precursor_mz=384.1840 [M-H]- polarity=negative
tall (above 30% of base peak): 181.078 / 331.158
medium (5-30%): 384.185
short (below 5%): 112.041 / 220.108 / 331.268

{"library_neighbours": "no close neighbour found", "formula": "C20H24FN5O2", "smiles": "Cc1nn(CCC#N)c(C)c1CCC(=O)N(C)CC(=O)Nc1cccc(F)c1", "name": "3-[1-(2-cyanoethyl)-3,5-dimethyl-1H-pyrazol-4-yl]-N-{[(3-fluorophenyl)carbamoyl]methyl}-N-methylpropanamide", "instrument": "Bruker timsTOF Pro 2", "collision_energy": "20 eV", "ccs": "187.1"}
